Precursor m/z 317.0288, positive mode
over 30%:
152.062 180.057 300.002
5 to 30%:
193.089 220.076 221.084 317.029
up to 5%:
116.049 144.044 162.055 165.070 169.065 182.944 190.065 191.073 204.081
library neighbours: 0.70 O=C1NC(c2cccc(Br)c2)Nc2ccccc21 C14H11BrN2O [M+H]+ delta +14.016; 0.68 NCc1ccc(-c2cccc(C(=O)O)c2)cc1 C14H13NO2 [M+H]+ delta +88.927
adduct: [M+H]+
formula: C15H13BrN2O
smiles: CC1(c2ccc(Br)cc2)NC(=O)c2ccccc2N1
instrument: Orbitrap ID-X, MSn scans merged into one pseudo-MS2
collision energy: merged NCE 20/30/40/60
